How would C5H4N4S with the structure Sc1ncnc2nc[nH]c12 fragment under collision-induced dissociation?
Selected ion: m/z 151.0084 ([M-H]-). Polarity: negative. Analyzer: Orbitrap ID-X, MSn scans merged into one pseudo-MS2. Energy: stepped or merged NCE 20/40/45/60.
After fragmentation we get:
over 30% | 151.0080 [C5H3N4S-], 92.0251
5 to 30% | 65.0142, 123.9971, 117.0203 [C5HN4-], 90.0094, 57.9752, 66.0093
